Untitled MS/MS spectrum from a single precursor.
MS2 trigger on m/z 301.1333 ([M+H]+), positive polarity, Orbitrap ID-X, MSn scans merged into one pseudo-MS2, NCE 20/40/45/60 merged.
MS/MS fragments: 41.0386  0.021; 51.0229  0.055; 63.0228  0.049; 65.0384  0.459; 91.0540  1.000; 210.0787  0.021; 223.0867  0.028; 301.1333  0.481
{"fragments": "91.0540 C7H7+; 65.0384 C5H5+; 63.0228 C5H3+", "diagnostic_ions": "91.0540 = benzyl/tropylium", "formula": "C20H16N2O", "smiles": "c1(-c2ccc(O)cc2)nc2ccccc2n1Cc1ccccc1"}
